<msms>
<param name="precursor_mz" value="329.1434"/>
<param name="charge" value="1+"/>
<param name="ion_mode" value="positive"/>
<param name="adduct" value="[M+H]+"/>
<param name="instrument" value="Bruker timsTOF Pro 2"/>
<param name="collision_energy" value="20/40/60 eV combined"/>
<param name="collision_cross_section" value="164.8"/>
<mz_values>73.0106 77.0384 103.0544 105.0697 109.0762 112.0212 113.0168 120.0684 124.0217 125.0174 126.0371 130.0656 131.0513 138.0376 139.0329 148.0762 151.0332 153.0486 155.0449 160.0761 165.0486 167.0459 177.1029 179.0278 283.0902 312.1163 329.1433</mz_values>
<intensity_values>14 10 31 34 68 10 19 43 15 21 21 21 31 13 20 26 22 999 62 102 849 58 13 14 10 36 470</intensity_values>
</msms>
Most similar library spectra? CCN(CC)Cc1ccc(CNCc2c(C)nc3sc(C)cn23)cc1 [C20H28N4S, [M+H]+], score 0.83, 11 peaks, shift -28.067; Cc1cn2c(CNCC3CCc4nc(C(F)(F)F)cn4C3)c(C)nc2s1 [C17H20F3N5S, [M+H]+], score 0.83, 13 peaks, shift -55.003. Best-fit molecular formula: C17H20N4OS. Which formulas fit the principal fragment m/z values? 312.1163 C17H18N3OS+; 165.0486 C8H9N2S+; 160.0761 C10H10NO+; 153.0486 C7H9N2S+; 105.0697 C8H9+; 103.0544 C8H7+. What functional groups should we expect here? amide; secondary amine; benzene ring; imidazole; thiazole. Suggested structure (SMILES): Cc1cn2c(CNCCc3cccc(C(N)=O)c3)c(C)nc2s1.
